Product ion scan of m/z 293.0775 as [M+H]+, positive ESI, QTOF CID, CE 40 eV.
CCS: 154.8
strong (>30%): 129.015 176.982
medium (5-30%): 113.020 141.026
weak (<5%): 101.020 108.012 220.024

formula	C11H14F2N2O3S
groups	amide; sulfonamide; benzene ring; aryl fluoride
smiles	CN(C)C(=O)CN(C)S(=O)(=O)c1c(F)cccc1F
